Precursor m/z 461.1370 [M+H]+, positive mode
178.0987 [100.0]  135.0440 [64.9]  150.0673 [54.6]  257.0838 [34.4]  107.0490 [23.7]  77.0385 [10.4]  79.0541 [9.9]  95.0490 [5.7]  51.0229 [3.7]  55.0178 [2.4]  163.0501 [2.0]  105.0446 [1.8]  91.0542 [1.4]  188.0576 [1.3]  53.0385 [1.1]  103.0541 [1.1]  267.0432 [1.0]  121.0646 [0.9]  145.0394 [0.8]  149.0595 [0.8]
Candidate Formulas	C23H17FN6O4 (+0.4 ppm), C21H25ClF3N2O2P (+0.6 ppm), C22H24N2O7S (-1.5 ppm), C16H30Cl2N4O5S (-3.6 ppm); 169 CHNOPSFCl formulas within 5 ppm
Formula	C22H24N2O7S
Diagnostic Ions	77.0385 = phenyl
Class	Isoindolines
Groups	amide; imide; sulfone; methoxy; benzene ring
Smiles	c1(C(CS(C)(=O)=O)N2C(=O)c3cccc(NC(C)=O)c3C2=O)ccc(OC)c(OCC)c1
Name	Apremilast
Instrument	Orbitrap ID-X, MSn scans merged into one pseudo-MS2
Collision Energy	stepped or merged NCE 15/20/40/60
